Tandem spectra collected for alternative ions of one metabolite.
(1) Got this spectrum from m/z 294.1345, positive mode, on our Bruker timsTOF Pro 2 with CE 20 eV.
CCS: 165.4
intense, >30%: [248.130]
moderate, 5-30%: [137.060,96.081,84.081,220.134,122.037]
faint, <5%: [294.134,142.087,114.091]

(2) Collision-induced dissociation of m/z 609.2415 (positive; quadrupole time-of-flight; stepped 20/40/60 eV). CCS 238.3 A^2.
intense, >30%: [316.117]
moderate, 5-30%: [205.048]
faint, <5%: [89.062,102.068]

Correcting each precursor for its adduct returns 293.1272 from 294.1345 as [M+H]+; 293.1261 from 609.2415 as [2M+Na]+.
{"formula": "C15H19NO5", "fragments": "from the [M+H]+ precursor, 248.130 C14H18NO3+, 220.134 C13H18NO2+, 137.060 C8H9O2+, 96.081 C6H10N+, 84.081 C5H10N+", "smiles": "COc1ccccc1OCC(=O)NC1(C(=O)O)CCCC1", "name": "1-[2-(2-methoxyphenoxy)acetamido]cyclopentane-1-carboxylic acid"}
